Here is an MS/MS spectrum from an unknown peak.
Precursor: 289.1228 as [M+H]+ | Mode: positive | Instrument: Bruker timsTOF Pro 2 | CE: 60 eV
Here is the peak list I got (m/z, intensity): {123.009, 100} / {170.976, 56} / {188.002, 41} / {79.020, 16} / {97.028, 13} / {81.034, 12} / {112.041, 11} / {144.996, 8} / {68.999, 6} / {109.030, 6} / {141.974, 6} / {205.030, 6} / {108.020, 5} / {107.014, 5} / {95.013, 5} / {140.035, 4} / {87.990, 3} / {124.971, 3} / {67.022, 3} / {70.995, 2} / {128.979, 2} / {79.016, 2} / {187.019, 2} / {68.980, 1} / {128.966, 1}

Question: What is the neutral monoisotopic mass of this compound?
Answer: 288.1144
Question: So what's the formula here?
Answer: C12H20N2O4S
Question: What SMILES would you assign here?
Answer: c1(S(N)(=O)=O)cc(C(=O)NC(C)C(C)(C)C)oc1C
